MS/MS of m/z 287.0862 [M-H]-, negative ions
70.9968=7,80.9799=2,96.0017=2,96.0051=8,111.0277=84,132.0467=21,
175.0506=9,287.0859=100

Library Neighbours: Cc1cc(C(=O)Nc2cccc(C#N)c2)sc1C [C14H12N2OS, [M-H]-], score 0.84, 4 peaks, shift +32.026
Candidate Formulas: C15H16N2O2S (+0.8 ppm), C11H19ClF2O4 (-1.8 ppm), C12H18Cl2N4 (+9.1 ppm), C8H16F3N4O2P (-9.8 ppm); 44 CHNOPSFCl formulas within 10 ppm
Formula: C15H16N2O2S
Fragments: 175.0506 C9H7N2O2-; 132.0467 C8H6NO-; 111.0277 C6H7S-
Smiles: Cc1cc(C(=O)Nc2ccc(CC(N)=O)cc2)sc1C
Instrument: Bruker timsTOF Pro 2
Collision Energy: stepped 20/40/60 eV
Ccs: 176.8
